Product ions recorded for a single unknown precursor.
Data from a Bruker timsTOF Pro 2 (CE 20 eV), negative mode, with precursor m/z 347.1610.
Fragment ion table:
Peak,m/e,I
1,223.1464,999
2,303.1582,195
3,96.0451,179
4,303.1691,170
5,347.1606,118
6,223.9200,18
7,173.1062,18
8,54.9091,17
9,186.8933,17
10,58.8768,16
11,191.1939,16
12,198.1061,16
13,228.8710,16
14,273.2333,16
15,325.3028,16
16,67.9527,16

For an [M-H]- ion, the uncharged species has mass 347.1610 + 1.0073 = 348.1683 Da.
formula_candidates=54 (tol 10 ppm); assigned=C18H24N2O5; error=-0.7 ppm; rdbe=8
Fragment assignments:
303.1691 C17H23N2O3-, loss of carbon dioxide (CO2)
96.0451 C5H6NO-, loss of C13H17NO4
Substructure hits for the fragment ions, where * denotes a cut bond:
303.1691 *c1ccc(CNC(=O)C2CC(=O)N(C3CCCCCC3)C2)o1
96.0451 *NCc1ccc(*)o1
Solution: 5-{[(1-cycloheptyl-5-oxopyrrolidin-3-yl)formamido]methyl}furan-2-carboxylic acid (C18H24N2O5), SMILES O=C(O)c1ccc(CNC(=O)C2CC(=O)N(C3CCCCCC3)C2)o1.
